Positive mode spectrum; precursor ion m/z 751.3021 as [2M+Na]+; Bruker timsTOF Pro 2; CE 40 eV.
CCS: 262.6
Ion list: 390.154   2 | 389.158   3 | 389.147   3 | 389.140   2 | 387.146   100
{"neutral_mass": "364.1569", "formula": "C17H24N4O3S", "rdbe": "8"}
